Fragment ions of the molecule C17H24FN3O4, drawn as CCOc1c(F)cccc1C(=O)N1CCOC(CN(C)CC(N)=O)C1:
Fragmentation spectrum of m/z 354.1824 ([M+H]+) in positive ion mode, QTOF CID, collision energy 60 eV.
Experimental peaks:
m/z 149.040:6; 139.056:6; 139.020:100; 111.060:3; 111.024:19; 109.045:6; 91.054:8; 83.029:26; 70.065:3.
Collision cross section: 177.2
